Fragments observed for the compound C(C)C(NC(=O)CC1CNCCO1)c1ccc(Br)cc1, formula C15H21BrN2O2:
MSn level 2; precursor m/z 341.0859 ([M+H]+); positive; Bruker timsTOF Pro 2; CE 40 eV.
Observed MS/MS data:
     Ion m/z    intensity   Annotation
--------------------------------------
    196.9971           18     C9H10Br+
    168.9654          100      C7H6Br+
    128.0715            3    C6H10NO2+
    118.0789           18       C9H10+
    117.0711            7        C9H9+
     86.0612            4      C4H8NO+
     84.0455           17      C4H6NO+
